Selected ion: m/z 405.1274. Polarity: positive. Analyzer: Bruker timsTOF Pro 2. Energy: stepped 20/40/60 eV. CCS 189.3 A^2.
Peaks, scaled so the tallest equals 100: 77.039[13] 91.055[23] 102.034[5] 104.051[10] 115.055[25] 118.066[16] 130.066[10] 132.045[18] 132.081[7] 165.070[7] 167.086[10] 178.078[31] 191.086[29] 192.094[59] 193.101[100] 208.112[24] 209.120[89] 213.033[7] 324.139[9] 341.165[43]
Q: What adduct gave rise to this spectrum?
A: [M+H]+
Q: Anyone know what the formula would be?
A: C23H20N2O3S
Q: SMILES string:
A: O=S(=O)(Cc1noc2ccccc12)N1CCc2ccccc2C1c1ccccc1
